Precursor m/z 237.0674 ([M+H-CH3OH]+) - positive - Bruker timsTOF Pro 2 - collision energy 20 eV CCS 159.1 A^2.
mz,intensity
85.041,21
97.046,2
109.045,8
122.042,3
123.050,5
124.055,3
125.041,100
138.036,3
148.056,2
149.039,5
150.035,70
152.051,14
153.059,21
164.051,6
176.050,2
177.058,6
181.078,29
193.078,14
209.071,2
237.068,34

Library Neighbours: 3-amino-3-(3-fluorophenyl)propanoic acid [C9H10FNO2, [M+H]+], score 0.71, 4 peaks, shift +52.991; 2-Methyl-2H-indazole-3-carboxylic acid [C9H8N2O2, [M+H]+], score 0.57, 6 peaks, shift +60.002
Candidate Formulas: C12H13FN2O4 (+1.5 ppm), C10H15F3N2OS (+2.3 ppm), C11H16F3O2P (+8.7 ppm), C10H13ClN6O (+9.0 ppm); 28 CHNOPSFCl formulas within 10 ppm
Formula: C12H13FN2O4
Fragments: 193.078 C10H10FN2O+; 181.078 C9H10FN2O+; 125.041 C7H6FO+; 109.045 C7H6F+; 85.041 C3H5N2O+
Rdbe: 7
Smiles: COCc1nn(CCOc2ccc(F)cc2)c(=O)o1
Name: 3-[2-(4-fluorophenoxy)ethyl]-5-(methoxymethyl)-2,3-dihydro-1,3,4-oxadiazol-2-one
